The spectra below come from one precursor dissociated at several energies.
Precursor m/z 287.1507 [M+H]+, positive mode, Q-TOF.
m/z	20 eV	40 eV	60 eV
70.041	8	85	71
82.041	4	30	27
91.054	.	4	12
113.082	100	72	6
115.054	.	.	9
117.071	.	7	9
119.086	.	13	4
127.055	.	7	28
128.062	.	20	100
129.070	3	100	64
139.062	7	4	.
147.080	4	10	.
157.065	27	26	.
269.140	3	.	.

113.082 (C4H9N4+) dominates at low energy and 128.062 (C10H8+) at high energy.
{"fragments": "157.065 C11H9O+, 147.080 C10H11O+, 129.070 C10H9+, 128.062 C10H8+, 127.055 C10H7+, 119.086 C9H11+, 113.082 C4H9N4+, 91.054 C7H7+", "formula": "C15H18N4O2", "smiles": "c1(CN(C)C(=O)C2(O)CCc3ccccc3C2)nnc[nH]1", "name": "2-hydroxy-N-methyl-N-[(4H-1,2,4-triazol-3-yl)methyl]-1,2,3,4-tetrahydronaphthalene-2-carboxamide"}
